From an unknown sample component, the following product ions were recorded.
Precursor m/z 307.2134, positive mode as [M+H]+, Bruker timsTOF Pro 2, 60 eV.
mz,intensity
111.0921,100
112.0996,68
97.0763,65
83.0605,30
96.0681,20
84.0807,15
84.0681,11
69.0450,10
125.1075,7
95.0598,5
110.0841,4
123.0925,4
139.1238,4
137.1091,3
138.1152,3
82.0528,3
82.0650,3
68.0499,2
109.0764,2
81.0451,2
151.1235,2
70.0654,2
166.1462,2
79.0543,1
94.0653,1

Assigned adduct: [M+H]+. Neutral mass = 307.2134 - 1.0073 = 306.2061 Da.
Accurate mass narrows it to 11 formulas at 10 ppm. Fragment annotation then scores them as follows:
C9H26N10S -0.5 ppm, 100%
C16H26N4O2 +1.8 ppm, 100%
C9H23FN10O +6.8 ppm, 100%
C14H25F3N4 +9.8 ppm, 100%
While C16H26N4O2 and C9H26N10S explain an equal share of the peaks, the assignment goes to C16H26N4O2 (+1.8 ppm, RDBE 6).
Product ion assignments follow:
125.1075 C7H13N2+, loss of C9H14N2O2
112.0996 C6H12N2+, loss of C10H15N2O2
111.0921 C6H11N2+, loss of C10H16N2O2
97.0763 C5H9N2+, loss of C11H18N2O2
96.0681 C5H8N2+, loss of C11H19N2O2
84.0807 C5H10N+, loss of C11H17N3O2
84.0681 C4H8N2+, loss of C12H19N2O2
83.0605 C4H7N2+, loss of C12H20N2O2
69.0450 C3H5N2+, loss of C13H22N2O2
Substructures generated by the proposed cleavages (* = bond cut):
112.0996 *C1CN(*)CCN1CC
111.0921 *C1CN(*)CCN1CC
97.0763 *CC(*)c1ncc[nH]1
96.0681 *CC(*)c1ncc[nH]1
Everything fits 2-(cyclopropylmethoxy)-1-[4-ethyl-3-(1H-imidazol-2-yl)piperazin-1-yl]propan-1-one, C16H26N4O2, SMILES CCN1CCN(C(=O)C(C)OCC2CC2)CC1c1ncc[nH]1.
